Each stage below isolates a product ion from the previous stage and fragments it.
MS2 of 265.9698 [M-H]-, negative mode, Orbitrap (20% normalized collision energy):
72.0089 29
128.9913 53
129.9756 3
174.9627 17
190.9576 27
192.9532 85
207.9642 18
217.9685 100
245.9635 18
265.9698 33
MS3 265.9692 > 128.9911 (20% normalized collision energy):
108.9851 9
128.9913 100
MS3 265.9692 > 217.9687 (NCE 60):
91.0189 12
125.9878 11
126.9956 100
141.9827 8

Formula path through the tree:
C8H6ClFNO4S- -(C2H3NO4S)-> C6H3ClF-
C8H6ClFNO4S- -(CHFO)-> C7H5ClNO3S-
Formula: C8H7ClFNO4S
Smiles: O=C(O)CNS(=O)(=O)c1cc(Cl)ccc1F
